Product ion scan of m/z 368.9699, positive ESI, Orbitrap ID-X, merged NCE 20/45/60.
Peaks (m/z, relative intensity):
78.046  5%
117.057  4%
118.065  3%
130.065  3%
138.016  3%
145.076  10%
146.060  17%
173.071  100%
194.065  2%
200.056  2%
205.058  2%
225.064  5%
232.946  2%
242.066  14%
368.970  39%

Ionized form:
[M+H]+
Assigned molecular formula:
C11H8F3IN2O
Identify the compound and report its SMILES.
Cc1cc(I)ccc1-n1[nH]c(C(F)(F)F)cc1=O
